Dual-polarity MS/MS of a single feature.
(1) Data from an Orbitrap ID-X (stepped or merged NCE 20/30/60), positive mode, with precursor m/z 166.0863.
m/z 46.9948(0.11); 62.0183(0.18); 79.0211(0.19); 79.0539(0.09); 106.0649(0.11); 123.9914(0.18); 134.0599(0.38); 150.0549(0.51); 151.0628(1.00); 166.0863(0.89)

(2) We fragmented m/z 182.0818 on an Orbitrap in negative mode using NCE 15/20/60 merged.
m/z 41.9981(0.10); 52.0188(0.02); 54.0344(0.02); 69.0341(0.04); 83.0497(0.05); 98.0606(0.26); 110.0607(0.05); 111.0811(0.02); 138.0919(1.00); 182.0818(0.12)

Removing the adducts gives 183.0896 from 166.0863 as [M+H-H2O]+, 183.0891 from 182.0818 as [M-H]-.
Formula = C9H13NO3
Fragments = from the [M+H-H2O]+ precursor, 151.0628 C8H9NO2+, 150.0549 C8H8NO2+, 134.0599 C8H8NO+, 106.0649 C7H8N+
Smiles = O=C(O)C1(C(=O)NC2CC2)CCC1
Name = 1-(cyclopropylcarbamoyl)cyclobutane-1-carboxylic acid
